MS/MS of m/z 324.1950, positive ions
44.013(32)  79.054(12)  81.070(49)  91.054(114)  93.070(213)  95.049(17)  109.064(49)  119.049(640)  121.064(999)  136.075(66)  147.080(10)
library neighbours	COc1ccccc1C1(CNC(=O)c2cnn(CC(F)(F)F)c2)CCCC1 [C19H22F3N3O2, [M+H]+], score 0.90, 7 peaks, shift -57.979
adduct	[M+H]+
formula	C21H25NO2
smiles	COc1ccc(C2(CNC(=O)c3ccc(C)cc3)CCCC2)cc1
instrument	Orbitrap ID-X
collision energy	NCE 60%
